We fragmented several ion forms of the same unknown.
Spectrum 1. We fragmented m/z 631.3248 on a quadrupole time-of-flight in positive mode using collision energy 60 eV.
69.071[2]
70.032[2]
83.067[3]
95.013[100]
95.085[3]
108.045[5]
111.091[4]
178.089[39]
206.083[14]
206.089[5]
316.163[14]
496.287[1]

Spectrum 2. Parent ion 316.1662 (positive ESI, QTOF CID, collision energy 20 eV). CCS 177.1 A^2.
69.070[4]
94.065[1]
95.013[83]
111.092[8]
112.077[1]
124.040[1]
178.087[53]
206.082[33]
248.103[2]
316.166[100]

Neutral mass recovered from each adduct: 315.1588 from 631.3248 as [2M+H]+; 315.1589 from 316.1662 as [M+H]+.
Formula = C17H21N3O3
Fragments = from the [M+H]+ precursor, 178.087 C10H12NO2+; 111.092 C6H11N2+; 95.013 C5H3O2+; 69.070 C5H9+
Smiles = CC(c1noc(C2CCN(C(=O)c3ccoc3)CC2)n1)C1CC1
